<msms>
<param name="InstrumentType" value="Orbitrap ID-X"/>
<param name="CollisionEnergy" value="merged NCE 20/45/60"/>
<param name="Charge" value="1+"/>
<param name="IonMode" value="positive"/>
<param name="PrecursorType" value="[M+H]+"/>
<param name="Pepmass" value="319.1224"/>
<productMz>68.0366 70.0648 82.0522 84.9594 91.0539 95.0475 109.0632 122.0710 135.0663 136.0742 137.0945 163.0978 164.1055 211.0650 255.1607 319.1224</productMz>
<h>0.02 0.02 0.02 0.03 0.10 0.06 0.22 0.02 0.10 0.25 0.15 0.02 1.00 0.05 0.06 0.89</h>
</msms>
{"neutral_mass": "318.1150", "fragments": "164.1055 C8H12N4+, 137.0945 C7H11N3+, 136.0742 C6H8N4+, 135.0663 C6H7N4+, 109.0632 C5H7N3+", "formula": "C15H18N4O2S", "groups": "aniline nitrogen; sulfonamide; benzene ring; pyrrolidine; pyrimidine", "smiles": "O=S(=O)(Cc1ccccc1)Nc1cnc(N2CCCC2)nc1"}
